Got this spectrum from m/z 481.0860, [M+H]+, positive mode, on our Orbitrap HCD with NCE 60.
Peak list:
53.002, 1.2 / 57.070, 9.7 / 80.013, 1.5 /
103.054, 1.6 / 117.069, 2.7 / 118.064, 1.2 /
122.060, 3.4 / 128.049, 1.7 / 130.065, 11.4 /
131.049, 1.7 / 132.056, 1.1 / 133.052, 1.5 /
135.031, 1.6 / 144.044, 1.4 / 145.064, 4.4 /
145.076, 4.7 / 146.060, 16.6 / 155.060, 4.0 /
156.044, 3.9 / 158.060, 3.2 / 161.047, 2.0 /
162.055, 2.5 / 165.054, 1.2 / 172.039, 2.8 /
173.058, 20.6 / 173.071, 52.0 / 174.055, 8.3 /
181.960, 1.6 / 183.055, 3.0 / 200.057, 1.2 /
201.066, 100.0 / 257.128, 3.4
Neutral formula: C23H21BrN4O3. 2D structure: CCCCOc1ccc(-c2ccc(=O)n(Cc3nc(-c4ccccc4Br)no3)n2)cc1. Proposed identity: 2-{[3-(2-BROMOPHENYL)-1,2,4-OXADIAZOL-5-YL]METHYL}-6-(4-BUTOXYPHENYL)-2,3-DIHYDROPYRIDAZIN-3-ONE.
